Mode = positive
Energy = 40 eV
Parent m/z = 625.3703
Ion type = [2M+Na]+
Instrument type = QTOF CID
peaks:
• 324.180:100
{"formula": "C16H23N5O"}
